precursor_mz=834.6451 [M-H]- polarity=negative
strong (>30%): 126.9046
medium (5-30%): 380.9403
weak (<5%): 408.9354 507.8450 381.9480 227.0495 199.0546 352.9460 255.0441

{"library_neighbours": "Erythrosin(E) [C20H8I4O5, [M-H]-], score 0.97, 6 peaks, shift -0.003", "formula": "C20H8I4O5", "smiles": "O=C1OC2(c3ccccc31)c1cc(I)c(O)c(I)c1Oc1c2cc(I)c(O)c1I", "name": "Erythrosin B", "instrument": "Orbitrap ID-X", "collision_energy": "NCE 60"}
